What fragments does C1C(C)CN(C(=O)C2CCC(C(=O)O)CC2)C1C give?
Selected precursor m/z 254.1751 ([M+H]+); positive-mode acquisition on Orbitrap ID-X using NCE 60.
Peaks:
major (30-100%): 81.0695 [C6H9+]
moderate (5-30%): 55.0540 [C4H7+] 79.0539 [C6H7+] 100.1117 [C6H14N+]
minor (0-5%): 58.0285 [C2H4NO+] 83.0851 [C6H11+] 109.0644 [C7H9O+]
